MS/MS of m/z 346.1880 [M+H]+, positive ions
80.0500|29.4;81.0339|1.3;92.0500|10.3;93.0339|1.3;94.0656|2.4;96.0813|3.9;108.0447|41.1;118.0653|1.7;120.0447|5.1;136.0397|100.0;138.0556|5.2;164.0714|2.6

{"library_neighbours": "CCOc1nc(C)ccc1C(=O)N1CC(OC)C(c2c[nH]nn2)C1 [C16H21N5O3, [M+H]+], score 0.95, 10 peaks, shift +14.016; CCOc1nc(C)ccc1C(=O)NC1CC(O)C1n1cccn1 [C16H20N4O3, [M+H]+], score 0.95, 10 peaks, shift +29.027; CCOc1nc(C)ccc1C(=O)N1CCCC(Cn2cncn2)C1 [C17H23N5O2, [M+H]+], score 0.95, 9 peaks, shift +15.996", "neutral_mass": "345.1801", "formula": "C17H23N5O3", "smiles": "CCOc1nc(C)ccc1C(=O)N1CCCC(O)(Cn2ccnn2)C1", "instrument": "Bruker timsTOF Pro 2", "collision_energy": "60 eV", "ccs": "174.0"}
